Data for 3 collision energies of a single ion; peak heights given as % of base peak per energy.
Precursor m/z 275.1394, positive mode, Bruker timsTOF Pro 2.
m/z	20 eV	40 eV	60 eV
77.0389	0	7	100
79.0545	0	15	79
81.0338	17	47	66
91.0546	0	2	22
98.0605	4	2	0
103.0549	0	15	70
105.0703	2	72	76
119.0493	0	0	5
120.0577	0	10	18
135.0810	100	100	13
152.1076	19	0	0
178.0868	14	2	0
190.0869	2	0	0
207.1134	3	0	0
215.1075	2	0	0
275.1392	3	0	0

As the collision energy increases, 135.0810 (C9H11O+) gives way to 77.0389 (C6H5+) as the dominant ion.
{"adduct": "[M+H]+", "fragments": "178.0868 C10H12NO2+; 152.1076 C9H14NO+; 135.0810 C9H11O+; 120.0577 C8H8O+; 105.0703 C8H9+; 103.0549 C8H7+; 91.0546 C7H7+; 81.0338 C5H5O+", "formula": "C15H18N2O3", "smiles": "COc1ccccc1CCNC(=O)NCc1ccco1", "name": "3-[(furan-2-yl)methyl]-1-[2-(2-methoxyphenyl)ethyl]urea"}
